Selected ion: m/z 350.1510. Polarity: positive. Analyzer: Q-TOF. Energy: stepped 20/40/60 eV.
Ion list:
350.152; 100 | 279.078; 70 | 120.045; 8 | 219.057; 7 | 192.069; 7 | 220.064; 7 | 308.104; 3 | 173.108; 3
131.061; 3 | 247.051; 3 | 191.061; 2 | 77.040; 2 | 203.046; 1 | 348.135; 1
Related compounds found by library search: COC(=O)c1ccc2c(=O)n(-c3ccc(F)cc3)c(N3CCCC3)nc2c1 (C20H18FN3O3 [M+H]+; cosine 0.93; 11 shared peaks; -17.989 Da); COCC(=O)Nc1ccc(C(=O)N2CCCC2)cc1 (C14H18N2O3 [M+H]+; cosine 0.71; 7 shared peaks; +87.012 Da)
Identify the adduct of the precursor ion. [M+H]+
Which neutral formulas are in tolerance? C12H21ClFN7O2 (+2.3 ppm), C20H19N3O3 (+3.1 ppm), C10H25F2N5O2S2 (+5.6 ppm), C17H23N3O3S (-6.6 ppm), C11H22F3N3O6 (-6.7 ppm); 64 CHNOPSFCl formulas within 10 ppm
Which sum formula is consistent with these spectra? C20H19N3O3
Precursor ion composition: C20H20N3O3+
Molecular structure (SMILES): c1(N2CCCC2)nc2cc(C(=O)OC)ccc2c(=O)n1-c1ccccc1
